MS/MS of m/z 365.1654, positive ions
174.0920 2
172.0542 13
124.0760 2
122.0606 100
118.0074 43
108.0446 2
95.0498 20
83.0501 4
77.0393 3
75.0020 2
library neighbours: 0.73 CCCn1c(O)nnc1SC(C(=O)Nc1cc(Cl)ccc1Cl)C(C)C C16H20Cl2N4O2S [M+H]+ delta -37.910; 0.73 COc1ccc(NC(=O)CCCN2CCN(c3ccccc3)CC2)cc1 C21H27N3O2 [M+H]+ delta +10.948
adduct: [M+H]+
candidate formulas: C17H24N4O3S (+3.3 ppm), C15H21FN8S (-3.5 ppm), C19H22F2N2O3 (-4.7 ppm), C10H24F3N6O3P (-5.0 ppm), C15H29ClF3O2P (+9.7 ppm); 76 CHNOPSFCl formulas within 10 ppm
formula: C17H24N4O3S
smiles: CCCn1c(O)nnc1SC(C(=O)Nc1ccc(OC)cc1)C(C)C
instrument: Bruker timsTOF Pro 2
collision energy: 60 eV
ccs: 190.6
